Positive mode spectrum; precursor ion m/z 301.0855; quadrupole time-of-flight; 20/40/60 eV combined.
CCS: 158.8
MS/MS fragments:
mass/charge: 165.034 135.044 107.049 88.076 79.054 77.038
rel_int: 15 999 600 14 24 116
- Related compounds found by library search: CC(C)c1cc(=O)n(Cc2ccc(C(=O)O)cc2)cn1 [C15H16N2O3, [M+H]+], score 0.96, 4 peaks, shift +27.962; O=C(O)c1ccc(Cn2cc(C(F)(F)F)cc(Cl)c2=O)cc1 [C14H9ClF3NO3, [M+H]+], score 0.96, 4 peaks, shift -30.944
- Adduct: [M+H]+
- Monoisotopic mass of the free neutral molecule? 300.0780
- Chemical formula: C12H16N2O5S
- Precursor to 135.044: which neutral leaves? C4H10N2O3S
- Suggested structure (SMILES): O=C(O)c1ccc(CNS(=O)(=O)N2CCOCC2)cc1
